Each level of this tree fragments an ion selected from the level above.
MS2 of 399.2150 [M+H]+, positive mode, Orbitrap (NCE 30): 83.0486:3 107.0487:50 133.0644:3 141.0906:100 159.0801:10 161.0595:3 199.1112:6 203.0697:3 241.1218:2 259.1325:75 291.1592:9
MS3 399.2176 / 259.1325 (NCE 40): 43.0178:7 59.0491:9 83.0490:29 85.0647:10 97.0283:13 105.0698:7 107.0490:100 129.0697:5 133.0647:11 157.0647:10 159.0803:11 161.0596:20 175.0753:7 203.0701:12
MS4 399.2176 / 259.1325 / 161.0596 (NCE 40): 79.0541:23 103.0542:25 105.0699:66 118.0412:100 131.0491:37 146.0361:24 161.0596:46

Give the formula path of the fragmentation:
C24H31O5+, minus C8H12O2 gives C16H19O3+, minus C6H10O gives C10H9O2+
FORMULA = C24H30O5
SMILES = COc1ccccc1C1C2=C(CC(C)(C)CC2=O)OC2(O)CC(C)(C)CC(=O)C12
NAME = 4a-hydroxy-9-(2-methoxyphenyl)-3,3,6,6-tetramethyl-3,4,4a,5,6,7,9,9a-octahydro-1H-xanthene-1,8(2H)-dione
